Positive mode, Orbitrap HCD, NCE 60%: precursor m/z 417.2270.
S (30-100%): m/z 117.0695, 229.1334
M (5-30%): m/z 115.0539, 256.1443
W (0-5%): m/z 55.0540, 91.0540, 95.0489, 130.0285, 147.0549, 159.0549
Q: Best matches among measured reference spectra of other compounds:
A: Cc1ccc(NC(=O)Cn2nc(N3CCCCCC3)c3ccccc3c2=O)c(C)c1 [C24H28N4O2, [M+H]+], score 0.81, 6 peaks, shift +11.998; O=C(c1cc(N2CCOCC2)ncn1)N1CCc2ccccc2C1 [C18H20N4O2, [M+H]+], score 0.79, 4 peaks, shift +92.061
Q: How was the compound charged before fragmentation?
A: [M+H]+
Q: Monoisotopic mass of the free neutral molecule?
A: 416.2212
Q: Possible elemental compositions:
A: C25H36OS2 (-2.5 ppm), C25H28N4O2 (-3.6 ppm), C14H34Cl2N8O2 (+3.7 ppm); 48 CHNOPSFCl formulas within 5 ppm
Q: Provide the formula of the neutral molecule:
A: C25H28N4O2
Q: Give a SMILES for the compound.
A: n1c(N2CCCCCC2)c2ccccc2c(=O)n1CC(=O)NC1CCc2ccccc21
Q: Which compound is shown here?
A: 2-[4-(AZEPAN-1-YL)-1-OXO-1,2-DIHYDROPHTHALAZIN-2-YL]-N-(2,3-DIHYDRO-1H-INDEN-1-YL)ACETAMIDE
